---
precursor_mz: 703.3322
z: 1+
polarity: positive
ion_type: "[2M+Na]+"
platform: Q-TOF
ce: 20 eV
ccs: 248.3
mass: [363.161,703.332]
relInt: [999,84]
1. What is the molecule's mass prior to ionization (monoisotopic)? 340.1711
2. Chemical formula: C16H22F2N4O2
